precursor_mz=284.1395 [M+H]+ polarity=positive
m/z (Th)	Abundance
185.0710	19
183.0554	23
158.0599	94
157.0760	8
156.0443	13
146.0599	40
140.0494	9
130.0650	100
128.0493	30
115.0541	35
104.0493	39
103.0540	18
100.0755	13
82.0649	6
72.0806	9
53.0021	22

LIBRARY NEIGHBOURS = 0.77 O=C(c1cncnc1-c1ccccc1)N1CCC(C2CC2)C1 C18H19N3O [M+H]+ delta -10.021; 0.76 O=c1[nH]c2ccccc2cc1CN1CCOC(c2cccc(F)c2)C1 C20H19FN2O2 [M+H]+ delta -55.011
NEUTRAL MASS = 283.1321
CANDIDATE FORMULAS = C16H17N3O2 (+0.5 ppm), C8H21N5O4S (+2.8 ppm), C10H23Cl2N5 (-2.9 ppm); 10 CHNOPSFCl formulas within 5 ppm
FORMULA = C16H17N3O2
PRECURSOR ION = C16H18N3O2+
FRAGMENTS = 185.0710 C11H9N2O+, 183.0554 C11H7N2O+, 157.0760 C10H9N2+, 140.0494 C10H6N+, 100.0755 C5H10NO+, 82.0649 C5H8N+, 72.0806 C4H10N+, 53.0021 C3HO+
SMILES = CC1CN(C(=O)c2cncnc2-c2ccccc2)CCO1
NAME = 2-methyl-4-(4-phenylpyrimidine-5-carbonyl)morpholine
INSTRUMENT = Orbitrap ID-X
COLLISION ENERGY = NCE 60%
